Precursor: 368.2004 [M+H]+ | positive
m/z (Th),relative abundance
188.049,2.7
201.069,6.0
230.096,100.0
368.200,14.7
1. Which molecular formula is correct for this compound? C18H29N3O3S
2. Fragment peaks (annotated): 230.096 C9H16N3O2S+, 201.069 C8H13N2O2S+
3. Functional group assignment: sulfonamide; pyrazole
4. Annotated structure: Cc1nn(C(C)C)c(C)c1S(=O)(=O)N1CC2(CCOCC2)C1C1CC1
5. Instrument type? Orbitrap ID-X
6. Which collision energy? NCE 20%
